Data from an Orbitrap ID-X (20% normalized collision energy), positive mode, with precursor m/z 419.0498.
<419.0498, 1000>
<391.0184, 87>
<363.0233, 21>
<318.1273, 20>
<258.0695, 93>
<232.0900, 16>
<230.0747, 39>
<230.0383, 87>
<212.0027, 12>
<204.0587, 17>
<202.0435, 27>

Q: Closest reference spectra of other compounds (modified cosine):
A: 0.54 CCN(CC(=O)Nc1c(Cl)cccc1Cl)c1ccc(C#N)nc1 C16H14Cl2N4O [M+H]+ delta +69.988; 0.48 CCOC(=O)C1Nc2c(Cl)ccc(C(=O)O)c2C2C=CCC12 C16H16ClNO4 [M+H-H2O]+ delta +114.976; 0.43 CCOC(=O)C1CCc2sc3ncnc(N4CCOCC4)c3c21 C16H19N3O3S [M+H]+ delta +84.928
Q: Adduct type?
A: [M+H]+
Q: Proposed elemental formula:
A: C19H16Cl2N4OS
Q: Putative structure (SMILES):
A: N#Cc1cc2c(nc1SCC(=O)Nc1cc(Cl)ccc1Cl)C1CCN2CC1
